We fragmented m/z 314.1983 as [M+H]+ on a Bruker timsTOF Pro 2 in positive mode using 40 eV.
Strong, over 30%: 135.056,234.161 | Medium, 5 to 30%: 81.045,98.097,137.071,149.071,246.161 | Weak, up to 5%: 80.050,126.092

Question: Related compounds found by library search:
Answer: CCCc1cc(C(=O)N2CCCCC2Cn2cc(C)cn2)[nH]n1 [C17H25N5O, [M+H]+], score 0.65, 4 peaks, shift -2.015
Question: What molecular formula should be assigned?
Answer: C17H23N5O
Question: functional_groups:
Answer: amide; pyridine; piperidine; imidazole
Question: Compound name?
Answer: N-[(1H-imidazol-2-yl)methyl]-N-methyl-5-(4-methylpiperidine-1-carbonyl)pyridin-2-amine
Question: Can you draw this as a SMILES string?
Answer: CC1CCN(C(=O)c2ccc(N(C)Cc3ncc[nH]3)nc2)CC1
